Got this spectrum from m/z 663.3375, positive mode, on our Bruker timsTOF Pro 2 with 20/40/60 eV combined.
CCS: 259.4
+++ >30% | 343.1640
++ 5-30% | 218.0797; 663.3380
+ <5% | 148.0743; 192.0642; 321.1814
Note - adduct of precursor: [2M+Na]+. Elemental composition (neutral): C17H24N2O4. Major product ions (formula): 343.1640 C17H24N2NaO4+; 148.0743 C7H11NNaO+. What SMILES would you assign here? CC1(C)CCc2onc(C(=O)N3CCCCC3CC(=O)O)c2C1. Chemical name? 2-[1-(5,5-dimethyl-4,5,6,7-tetrahydro-1,2-benzoxazole-3-carbonyl)piperidin-2-yl]acetic acid.
